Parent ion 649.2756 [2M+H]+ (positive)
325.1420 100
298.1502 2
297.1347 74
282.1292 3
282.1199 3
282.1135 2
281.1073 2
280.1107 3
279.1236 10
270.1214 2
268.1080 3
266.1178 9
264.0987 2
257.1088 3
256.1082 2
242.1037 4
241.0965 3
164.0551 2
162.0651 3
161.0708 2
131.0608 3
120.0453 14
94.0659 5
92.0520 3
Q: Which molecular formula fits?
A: C16H16N6O2
Q: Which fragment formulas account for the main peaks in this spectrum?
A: 325.1420 C16H17N6O2+, 120.0453 C7H6NO+, 94.0659 C6H8N+
Q: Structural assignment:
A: COc1ccc(NC(=O)c2ccc(C)nc2)cc1-n1nnnc1C
Q: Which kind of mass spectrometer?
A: Bruker timsTOF Pro 2
Q: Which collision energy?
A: stepped 20/40/60 eV
Q: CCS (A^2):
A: 251.4
